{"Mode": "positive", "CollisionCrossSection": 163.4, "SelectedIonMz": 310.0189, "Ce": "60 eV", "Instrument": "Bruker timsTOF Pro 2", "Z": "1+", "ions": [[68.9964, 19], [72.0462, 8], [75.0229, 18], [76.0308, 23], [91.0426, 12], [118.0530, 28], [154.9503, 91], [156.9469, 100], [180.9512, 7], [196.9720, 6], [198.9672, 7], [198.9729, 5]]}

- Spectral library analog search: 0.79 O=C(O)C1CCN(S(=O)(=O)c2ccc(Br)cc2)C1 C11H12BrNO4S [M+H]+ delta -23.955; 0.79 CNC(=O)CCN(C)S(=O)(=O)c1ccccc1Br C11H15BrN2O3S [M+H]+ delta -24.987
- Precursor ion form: [M+H]+
- What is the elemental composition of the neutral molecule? C12H12BrN3O2
- Which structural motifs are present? amide, benzene ring, aryl bromide
- Structure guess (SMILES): CCNC(=O)Cc1nc(-c2cccc(Br)c2)no1
